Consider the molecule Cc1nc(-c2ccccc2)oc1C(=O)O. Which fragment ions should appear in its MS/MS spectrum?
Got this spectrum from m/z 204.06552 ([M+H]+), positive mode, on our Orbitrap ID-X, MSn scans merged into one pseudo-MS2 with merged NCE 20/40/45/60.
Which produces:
204.06546 , 100
160.07560 , 64
130.06508 , 20
104.04938 , 67
95.04907 , 32
91.05410 , 51
77.03848 , 40
51.02291 , 47
